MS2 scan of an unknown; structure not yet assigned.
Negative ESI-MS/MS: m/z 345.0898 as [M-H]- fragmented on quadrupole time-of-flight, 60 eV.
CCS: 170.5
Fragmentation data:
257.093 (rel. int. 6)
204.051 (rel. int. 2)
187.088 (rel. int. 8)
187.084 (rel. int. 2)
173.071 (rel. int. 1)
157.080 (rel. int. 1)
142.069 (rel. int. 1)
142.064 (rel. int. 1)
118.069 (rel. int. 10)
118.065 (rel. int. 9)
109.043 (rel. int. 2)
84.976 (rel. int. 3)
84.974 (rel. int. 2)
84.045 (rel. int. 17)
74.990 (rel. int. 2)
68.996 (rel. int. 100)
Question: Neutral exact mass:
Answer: 346.0963
Question: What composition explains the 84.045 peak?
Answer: C4H6NO-
Question: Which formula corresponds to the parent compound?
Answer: C15H17F3N2O2S
Question: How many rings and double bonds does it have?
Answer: 7
Question: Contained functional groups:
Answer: amide; thioether; benzene ring; trifluoromethyl
Question: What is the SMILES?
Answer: c1ccccc1C(C)(NC(=O)C1CSCN1C(C)=O)C(F)(F)F
Question: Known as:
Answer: 3-acetyl-N-(1,1,1-trifluoro-2-phenylpropan-2-yl)-1,3-thiazolidine-4-carboxamide
